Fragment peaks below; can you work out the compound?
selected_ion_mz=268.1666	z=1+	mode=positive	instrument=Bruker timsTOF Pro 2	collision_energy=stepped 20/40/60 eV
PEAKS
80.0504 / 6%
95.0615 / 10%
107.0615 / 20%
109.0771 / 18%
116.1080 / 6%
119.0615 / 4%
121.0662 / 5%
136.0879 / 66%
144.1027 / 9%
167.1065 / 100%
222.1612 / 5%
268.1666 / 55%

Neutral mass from [M+H]+: 268.1666 - 1.0073 = 267.1593 Da.
Formula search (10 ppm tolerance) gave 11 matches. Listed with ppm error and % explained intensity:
C11H26NO4P -2.3 ppm, 56%
C13H21N3O3 +3.9 ppm, 100%
C11H18FN7 -5.4 ppm, 92%
m/z 144.1027 is explained by C13H21N3O3 as C7H14NO2+; no subformula of C11H18FN7 matches it.
Most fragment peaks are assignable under C13H21N3O3, so it is kept (+3.9 ppm, RDBE 5).
Reading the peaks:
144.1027 C7H14NO2+, loss of C6H8N2O
136.0879 C7H10N3+, loss of C6H12O3
109.0771 C6H9N2+, loss of C7H13NO3
107.0615 C6H7N2+, loss of C7H15NO3
95.0615 C5H7N2+, loss of C8H15NO3
Annotated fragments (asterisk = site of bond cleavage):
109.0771 *CC(*)c1cnn(C)c1
107.0615 *CC(*)c1cnn(C)c1
95.0615 *C(*)c1cnn(C)c1
Formula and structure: C13H21N3O3; CCCC(C(=O)O)N1CCOC(c2cnn(C)c2)C1
